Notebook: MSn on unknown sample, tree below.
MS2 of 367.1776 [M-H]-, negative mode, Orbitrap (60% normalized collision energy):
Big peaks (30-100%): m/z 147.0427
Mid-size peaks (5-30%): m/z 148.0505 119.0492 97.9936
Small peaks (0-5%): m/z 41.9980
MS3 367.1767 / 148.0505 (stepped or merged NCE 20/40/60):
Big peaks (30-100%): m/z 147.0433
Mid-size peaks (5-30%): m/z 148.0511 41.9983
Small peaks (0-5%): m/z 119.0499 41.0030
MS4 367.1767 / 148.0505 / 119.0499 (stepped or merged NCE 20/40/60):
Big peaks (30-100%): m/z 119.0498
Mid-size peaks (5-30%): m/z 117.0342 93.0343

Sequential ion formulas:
C20H23N4O3-, minus C13H17NO2 gives C7H6N3O-, minus CHO gives C6H5N3-
- Which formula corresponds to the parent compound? C20H24N4O3
- 2D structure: CC(C)(C)NC(=O)COc1ccc(CNc2ccc3[nH]c(=O)[nH]c3c2)cc1
